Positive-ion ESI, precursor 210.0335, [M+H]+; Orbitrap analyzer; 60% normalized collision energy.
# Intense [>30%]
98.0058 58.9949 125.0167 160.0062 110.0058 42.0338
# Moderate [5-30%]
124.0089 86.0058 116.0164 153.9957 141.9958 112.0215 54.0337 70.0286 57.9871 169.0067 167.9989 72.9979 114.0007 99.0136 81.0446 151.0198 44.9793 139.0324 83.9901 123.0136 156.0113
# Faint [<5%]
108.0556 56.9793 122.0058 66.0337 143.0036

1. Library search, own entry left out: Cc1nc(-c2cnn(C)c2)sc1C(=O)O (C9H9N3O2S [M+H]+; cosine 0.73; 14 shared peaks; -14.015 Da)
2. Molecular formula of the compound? C8H7N3O2S
3. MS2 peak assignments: 151.0198 C6H5N3S+; 114.0007 C4H4NOS+; 86.0058 C3H4NS+; 83.9901 C3H2NS+; 81.0446 C4H5N2+; 66.0337 C4H4N+
4. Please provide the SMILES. Cn1cc(-c2ncc(C(=O)O)s2)cn1
